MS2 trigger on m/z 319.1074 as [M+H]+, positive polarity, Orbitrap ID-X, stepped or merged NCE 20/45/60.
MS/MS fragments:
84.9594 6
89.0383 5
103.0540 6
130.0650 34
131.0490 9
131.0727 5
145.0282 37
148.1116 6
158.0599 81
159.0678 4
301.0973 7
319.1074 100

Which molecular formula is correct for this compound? C19H14N2O3. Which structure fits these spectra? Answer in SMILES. O=C(NCc1ccc(-c2ccco2)nc1)c1cc2ccccc2o1.
